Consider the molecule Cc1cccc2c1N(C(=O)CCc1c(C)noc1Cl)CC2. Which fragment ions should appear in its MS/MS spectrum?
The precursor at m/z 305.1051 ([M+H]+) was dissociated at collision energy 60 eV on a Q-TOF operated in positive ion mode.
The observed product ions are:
75.9948 30 C2H3ClN+
91.0544 14 C7H7+
102.0106 5 C4H5ClN+
105.0698 10 C8H9+
115.0544 21 C9H7+
117.0577 38 C8H7N+
118.0653 75 C8H8N+
119.0732 100 C8H9N+
130.0656 9 C9H8N+
131.0727 7 C9H9N+
132.0811 36 C9H10N+
134.0965 24 C9H12N+
142.0656 23 C10H8N+
144.0796 7 C10H10N+
156.0815 15 C11H10N+
CCS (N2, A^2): 162.8
